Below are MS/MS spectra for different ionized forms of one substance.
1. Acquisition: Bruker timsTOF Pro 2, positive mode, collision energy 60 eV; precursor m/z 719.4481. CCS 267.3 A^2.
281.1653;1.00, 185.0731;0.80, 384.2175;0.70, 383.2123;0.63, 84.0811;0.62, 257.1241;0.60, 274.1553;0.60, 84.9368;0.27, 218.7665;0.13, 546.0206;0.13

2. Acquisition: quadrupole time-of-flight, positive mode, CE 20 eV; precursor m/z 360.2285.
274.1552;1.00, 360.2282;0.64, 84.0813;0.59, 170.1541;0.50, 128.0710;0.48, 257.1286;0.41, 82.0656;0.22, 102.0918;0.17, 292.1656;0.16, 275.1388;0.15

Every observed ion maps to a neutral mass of 359.2204 from 719.4481 as [2M+H]+, 359.2212 from 360.2285 as [M+H]+.
Formula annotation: C20H29N3O3. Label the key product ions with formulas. from the [2M+H]+ precursor, 281.1653 C18H21N2O+, 274.1553 C15H20N3O2+, 84.0811 C5H10N+. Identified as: N-[2-(3-carbamoylphenyl)ethyl]-4-(cyclopentyloxy)piperidine-1-carboxamide. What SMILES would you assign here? NC(=O)c1cccc(CCNC(=O)N2CCC(OC3CCCC3)CC2)c1.
